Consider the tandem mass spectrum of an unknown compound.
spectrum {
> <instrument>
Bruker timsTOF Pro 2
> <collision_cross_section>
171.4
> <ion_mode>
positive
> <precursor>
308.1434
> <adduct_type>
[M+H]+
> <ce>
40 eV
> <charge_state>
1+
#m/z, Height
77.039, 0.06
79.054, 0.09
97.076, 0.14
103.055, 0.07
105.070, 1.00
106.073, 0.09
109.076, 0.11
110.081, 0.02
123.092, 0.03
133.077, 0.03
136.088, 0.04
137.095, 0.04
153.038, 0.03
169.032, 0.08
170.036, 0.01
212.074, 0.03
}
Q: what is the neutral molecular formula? C15H21N3O2S
Candidate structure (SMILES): n1c(C)cc(C)n1CCNS(=O)(=O)c1ccc(C)c(C)c1
